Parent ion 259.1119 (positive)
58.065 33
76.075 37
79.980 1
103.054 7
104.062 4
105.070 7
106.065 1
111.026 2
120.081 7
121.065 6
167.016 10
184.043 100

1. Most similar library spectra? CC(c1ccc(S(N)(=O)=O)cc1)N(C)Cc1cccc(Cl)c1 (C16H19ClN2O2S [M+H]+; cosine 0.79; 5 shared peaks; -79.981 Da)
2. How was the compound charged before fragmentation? [M+H]+
3. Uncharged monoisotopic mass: 258.1038
4. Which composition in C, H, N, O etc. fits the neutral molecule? C11H18N2O3S
5. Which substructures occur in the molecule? alcohol, secondary amine, sulfonamide, benzene ring
6. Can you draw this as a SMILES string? CC(O)CNC(C)c1cccc(S(N)(=O)=O)c1
7. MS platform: Orbitrap ID-X
8. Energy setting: NCE 30
